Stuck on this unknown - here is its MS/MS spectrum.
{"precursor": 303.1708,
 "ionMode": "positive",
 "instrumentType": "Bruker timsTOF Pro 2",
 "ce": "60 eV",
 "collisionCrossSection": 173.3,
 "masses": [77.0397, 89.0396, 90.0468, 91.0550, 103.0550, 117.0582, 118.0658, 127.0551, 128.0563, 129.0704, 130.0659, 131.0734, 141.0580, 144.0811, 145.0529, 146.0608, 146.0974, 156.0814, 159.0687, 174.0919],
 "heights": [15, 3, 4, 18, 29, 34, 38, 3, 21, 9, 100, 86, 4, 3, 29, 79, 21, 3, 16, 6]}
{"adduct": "[M+H]+", "neutral_mass": "302.1630", "precursor_ion": "C17H23N2O3+", "formula": "C17H22N2O3", "rdbe": "8", "smiles": "O(CC)c1cccc2[nH]cc(CC(=O)N3CC(OCC)C3)c12"}
